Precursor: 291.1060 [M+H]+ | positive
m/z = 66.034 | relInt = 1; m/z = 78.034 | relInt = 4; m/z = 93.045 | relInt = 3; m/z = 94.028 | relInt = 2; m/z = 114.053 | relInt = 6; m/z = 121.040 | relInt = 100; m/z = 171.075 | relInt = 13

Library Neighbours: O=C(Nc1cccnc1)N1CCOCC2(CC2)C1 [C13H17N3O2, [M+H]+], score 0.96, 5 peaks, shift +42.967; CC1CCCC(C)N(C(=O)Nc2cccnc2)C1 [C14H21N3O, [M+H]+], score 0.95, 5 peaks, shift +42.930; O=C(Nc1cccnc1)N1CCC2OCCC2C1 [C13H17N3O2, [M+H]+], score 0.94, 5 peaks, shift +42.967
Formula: C11H13F3N4O2
Fragments: 171.075 C5H10F3N2O+; 121.040 C6H5N2O+; 114.053 C3H7F3N+; 78.034 C5H4N+
Smiles: CN(CC(F)(F)F)C(=O)CNC(=O)Nc1cccnc1
Name: N-methyl-2-{[(pyridin-3-yl)carbamoyl]amino}-N-(2,2,2-trifluoroethyl)acetamide
Instrument: Bruker timsTOF Pro 2
Collision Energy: stepped 20/40/60 eV
Ccs: 164.3
